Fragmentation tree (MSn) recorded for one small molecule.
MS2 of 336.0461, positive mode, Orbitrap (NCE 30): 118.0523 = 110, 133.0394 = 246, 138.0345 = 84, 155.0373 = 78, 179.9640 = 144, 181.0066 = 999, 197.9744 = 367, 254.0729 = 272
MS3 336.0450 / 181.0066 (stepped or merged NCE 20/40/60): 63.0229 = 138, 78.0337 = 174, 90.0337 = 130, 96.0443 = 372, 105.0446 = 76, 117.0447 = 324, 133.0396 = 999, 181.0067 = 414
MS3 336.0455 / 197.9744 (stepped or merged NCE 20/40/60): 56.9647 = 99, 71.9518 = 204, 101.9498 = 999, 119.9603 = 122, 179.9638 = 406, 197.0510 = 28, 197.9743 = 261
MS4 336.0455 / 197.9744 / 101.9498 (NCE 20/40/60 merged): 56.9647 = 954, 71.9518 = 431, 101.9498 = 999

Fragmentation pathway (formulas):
C14H11FN3O4S+, minus C7H6FNO2 gives C7H5N2O2S+
Adduct	[M+H]+
Formula	C14H10FN3O4S
Smiles	O=C(O)c1cc(F)ccc1NS(=O)(=O)c1c[nH]c2ncccc12
